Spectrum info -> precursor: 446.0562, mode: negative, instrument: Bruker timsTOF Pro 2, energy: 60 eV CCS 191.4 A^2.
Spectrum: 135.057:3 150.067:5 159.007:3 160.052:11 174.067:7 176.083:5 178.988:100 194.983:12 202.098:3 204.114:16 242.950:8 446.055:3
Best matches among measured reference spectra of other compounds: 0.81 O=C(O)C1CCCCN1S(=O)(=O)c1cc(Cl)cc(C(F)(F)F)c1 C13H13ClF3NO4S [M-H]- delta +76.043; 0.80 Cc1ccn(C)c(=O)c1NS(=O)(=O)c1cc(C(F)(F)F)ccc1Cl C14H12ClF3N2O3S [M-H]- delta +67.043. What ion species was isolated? [M-H]-. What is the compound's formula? C18H17ClF3N3O3S. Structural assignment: NC(=O)c1ccc(N2CCCC2)c(NS(=O)(=O)c2ccc(Cl)c(C(F)(F)F)c2)c1.
